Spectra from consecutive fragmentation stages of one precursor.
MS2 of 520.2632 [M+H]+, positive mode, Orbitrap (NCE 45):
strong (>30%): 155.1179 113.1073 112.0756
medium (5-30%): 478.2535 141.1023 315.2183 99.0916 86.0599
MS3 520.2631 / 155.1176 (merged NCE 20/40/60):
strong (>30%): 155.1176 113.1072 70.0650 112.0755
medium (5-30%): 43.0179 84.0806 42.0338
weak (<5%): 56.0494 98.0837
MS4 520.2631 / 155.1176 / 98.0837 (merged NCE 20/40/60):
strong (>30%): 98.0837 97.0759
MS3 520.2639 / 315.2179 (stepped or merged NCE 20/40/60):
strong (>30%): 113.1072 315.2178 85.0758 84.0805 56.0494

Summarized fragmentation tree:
C25H33F3N7O2+, minus C17H18F3N5O gives C8H15N2O+, minus C3H5O gives C5H10N2+
C25H33F3N7O2+, minus C7H6F3N3O gives C18H27N4O+
Formula: C25H32F3N7O2
Smiles: CC(=O)N1CCN(CCOc2ccc(C3CCN(C4=Nn5c(nnc5C(F)(F)F)CC4)CC3)cc2)CC1
